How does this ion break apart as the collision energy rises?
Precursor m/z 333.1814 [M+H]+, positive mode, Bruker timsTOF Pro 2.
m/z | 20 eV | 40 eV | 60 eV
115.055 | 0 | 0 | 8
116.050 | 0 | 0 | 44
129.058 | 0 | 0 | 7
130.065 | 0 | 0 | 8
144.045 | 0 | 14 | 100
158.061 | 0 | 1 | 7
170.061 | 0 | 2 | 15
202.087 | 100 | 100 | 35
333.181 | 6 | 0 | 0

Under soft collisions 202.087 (C12H12NO2+) leads; under hard collisions 144.045 (C9H6NO+) leads.
{"formula": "C18H24N2O4", "smiles": "COCCn1cc(C(=O)N2CCOC(COC)C2)c2ccccc21"}
